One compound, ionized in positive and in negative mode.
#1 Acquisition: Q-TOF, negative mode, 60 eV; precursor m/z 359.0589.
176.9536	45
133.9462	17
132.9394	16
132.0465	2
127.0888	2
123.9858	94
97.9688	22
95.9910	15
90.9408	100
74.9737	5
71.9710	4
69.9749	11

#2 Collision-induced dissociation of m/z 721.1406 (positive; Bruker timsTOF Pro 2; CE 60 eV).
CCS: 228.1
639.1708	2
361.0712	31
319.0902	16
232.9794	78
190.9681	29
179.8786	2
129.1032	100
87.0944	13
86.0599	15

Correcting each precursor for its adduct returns 360.0662 from 359.0589 as [M-H]-, 360.0667 from 721.1406 as [2M+H]+.
FORMULA	C13H17ClN4O4S
FRAGMENTS	from the [2M+H]+ precursor, 129.1032 C6H13N2O+, 86.0599 C4H8NO+
SMILES	CC(=O)N1CCN(C(=O)CCNC(=O)c2snc(O)c2Cl)CC1
